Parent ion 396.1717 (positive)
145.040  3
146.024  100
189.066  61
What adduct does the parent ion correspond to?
[M+H]+
Molecular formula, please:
C22H22FN3O3
Give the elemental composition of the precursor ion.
C22H23FN3O3+
Give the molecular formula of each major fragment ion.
189.066 C10H9N2O2+, 146.024 C8H4NO2+
Moieties:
ketone, tertiary amine, benzene ring, piperidine, pyrimidine, aryl fluoride
Canonical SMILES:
O=C(c1ccc(F)cc1)C1CCN(CCn2c(=O)[nH]c3ccccc3c2=O)CC1
Chemical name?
Ketanserin
Which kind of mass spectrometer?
Orbitrap ID-X
CE:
NCE 60%
